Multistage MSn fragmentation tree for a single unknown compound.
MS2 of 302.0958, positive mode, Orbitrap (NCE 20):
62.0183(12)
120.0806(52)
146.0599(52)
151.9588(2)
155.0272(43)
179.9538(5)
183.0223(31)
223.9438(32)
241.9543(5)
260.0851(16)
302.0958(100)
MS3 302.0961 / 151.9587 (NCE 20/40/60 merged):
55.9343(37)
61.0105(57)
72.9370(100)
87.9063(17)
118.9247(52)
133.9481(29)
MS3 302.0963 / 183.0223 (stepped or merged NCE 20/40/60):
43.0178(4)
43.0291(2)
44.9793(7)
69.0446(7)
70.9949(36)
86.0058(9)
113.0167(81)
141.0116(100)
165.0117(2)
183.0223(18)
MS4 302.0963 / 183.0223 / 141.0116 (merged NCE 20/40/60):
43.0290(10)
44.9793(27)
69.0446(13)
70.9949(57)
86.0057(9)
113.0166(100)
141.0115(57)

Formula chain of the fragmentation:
C15H16N3O2S+, minus C8H9N gives C7H7N2O2S+, minus C2H2O gives C5H5N2OS+
Q: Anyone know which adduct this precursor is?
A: [M+H]+
Q: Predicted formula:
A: C15H15N3O2S
Q: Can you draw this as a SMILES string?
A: CC(=O)Nc1nc(CC(=O)N2CCc3ccccc32)cs1
